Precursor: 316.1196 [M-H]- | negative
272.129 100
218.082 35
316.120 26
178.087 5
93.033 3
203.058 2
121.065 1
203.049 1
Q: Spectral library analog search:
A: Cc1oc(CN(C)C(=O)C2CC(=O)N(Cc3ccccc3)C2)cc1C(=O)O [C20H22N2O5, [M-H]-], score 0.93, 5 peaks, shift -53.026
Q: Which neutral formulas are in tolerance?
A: C17H19NO5 (+1.7 ppm), C12H20ClN5O3 (+4.4 ppm), C15H16FN5O2 (-6.1 ppm), C10H19F4N5S (-9.0 ppm); 44 CHNOPSFCl formulas within 10 ppm
Q: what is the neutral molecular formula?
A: C17H19NO5
Q: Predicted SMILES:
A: COc1ccc(C(=O)N(C)Cc2cc(C(=O)O)c(C)o2)c(C)c1
Q: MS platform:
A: Bruker timsTOF Pro 2
Q: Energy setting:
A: 20 eV
Q: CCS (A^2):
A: 187.4
